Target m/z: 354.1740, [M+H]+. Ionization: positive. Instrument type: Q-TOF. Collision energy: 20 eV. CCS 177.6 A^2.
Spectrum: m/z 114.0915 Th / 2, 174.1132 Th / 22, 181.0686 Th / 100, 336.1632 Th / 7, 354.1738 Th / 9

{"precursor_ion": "C18H28NO4S+", "formula": "C18H27NO4S", "smiles": "Cc1cc(CCCC(=O)N(CCC(=O)O)C2CCOCC2)c(C)s1", "name": "3-[4-(2,5-dimethylthiophen-3-yl)-N-(oxan-4-yl)butanamido]propanoic acid"}
